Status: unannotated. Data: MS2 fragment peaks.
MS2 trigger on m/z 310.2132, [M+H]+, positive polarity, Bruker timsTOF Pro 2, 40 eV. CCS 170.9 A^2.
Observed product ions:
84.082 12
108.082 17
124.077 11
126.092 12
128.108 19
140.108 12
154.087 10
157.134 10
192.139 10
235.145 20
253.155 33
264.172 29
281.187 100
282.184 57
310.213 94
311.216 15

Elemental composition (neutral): C16H27N3O3. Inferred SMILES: CC1(C)CN(C(=O)C2(C3(O)CNC3)CCC2)CC2(CNC2)O1.
